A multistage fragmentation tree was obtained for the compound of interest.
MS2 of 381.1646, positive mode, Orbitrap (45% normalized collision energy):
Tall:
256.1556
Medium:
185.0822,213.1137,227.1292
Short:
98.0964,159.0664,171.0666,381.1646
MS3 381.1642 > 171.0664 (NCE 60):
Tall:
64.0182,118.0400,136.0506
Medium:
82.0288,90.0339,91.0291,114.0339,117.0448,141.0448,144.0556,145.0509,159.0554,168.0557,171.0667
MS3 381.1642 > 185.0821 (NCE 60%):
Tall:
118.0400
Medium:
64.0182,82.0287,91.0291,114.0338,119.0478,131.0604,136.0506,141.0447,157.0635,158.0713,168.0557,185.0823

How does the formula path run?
C17H20F3N6O+ -(C8H13F3N2O)-> C9H7N4+
C17H20F3N6O+ -(C7H11F3N2O)-> C10H9N4+
adduct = [M+H]+
formula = C17H19F3N6O
name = Upadacitinib
smiles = CCC1CN(C(=O)NCC(F)(F)F)CC1c1cnc2cnc3[nH]ccc3n12
